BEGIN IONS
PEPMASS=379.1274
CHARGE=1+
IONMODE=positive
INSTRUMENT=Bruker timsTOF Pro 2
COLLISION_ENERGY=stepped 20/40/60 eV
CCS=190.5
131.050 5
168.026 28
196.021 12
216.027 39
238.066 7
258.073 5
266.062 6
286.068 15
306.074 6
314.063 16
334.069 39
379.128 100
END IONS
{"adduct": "[M+H]+", "neutral_mass": "378.1191", "precursor_ion": "C19H18F3N2O3+", "neutral_losses": "C2H7N (dimethylamine or ethylamine) to 334.069", "formula": "C19H17F3N2O3", "rdbe": "11", "groups": "amide, phenol, tertiary amine, benzene ring, furan, trifluoromethyl", "smiles": "c1c(NC(=O)c2oc3ccccc3c2CN(C)C)ccc(O)c1C(F)(F)F"}
